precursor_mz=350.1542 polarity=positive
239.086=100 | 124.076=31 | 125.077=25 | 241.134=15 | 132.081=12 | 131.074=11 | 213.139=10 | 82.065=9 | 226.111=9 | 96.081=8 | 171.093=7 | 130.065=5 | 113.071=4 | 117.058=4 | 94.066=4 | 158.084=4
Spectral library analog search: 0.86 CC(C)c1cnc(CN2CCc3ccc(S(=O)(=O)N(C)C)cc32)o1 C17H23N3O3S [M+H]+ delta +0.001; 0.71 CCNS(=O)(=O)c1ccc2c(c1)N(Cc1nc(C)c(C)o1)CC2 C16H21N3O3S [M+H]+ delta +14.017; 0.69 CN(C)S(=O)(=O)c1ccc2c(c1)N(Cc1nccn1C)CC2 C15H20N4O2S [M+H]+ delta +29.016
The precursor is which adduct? [M+H]+
Candidate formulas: C17H23N3O3S (+2.6 ppm), C16H28ClNO3S (-2.6 ppm), C12H27ClF2N3O2P (-8.1 ppm); 61 CHNOPSFCl formulas within 10 ppm
Give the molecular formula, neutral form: C17H23N3O3S
Structure, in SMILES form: c1cc2c(cc1S(=O)(=O)NCC)N(Cc1ncc(C(C)C)o1)CC2
Molecule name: N-ethyl-1-{[5-(propan-2-yl)-1,3-oxazol-2-yl]methyl}-2,3-dihydro-1H-indole-6-sulfonamide
Instrument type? Bruker timsTOF Pro 2
Which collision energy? 40 eV
Collision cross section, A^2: 182.7
